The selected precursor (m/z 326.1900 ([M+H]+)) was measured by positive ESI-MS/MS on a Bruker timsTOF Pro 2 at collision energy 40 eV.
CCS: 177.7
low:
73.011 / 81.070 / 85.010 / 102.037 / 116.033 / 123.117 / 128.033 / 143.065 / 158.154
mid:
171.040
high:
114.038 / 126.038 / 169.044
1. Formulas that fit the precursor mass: C16H24F5N (-0.5 ppm), C16H27N3O2S (+1.0 ppm), C14H26F3N3S (+8.5 ppm); 25 CHNOPSFCl formulas within 10 ppm
2. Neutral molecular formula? C16H27N3O2S
3. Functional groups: urea; thiazole
4. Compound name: 1-[(2-tert-butyloxolan-3-yl)methyl]-3-[(2,4-dimethyl-1,3-thiazol-5-yl)methyl]urea
5. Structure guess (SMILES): Cc1nc(C)c(CNC(=O)NCC2CCOC2C(C)(C)C)s1
